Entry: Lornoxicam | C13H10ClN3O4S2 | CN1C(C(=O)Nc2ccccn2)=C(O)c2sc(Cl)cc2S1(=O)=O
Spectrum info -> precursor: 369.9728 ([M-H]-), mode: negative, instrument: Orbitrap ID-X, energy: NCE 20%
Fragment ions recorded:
150.0014 8 C7H4NOS-
151.9807 2
170.9546 19
185.9779 99 C7H5ClNOS-
270.0331 4 C13H8N3O2S-
306.0096 100 C13H9ClN3O2S-
